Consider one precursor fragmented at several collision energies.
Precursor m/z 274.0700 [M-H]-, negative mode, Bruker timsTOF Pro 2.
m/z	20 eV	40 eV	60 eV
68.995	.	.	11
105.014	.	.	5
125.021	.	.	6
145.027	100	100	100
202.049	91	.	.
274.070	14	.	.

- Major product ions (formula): 202.049 C9H7F3NO-; 145.027 C7H4F3-; 68.995 CF3-
- Deduce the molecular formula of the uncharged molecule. C12H12F3NO3
- Structural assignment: CN(CCC(=O)O)C(=O)c1ccccc1C(F)(F)F
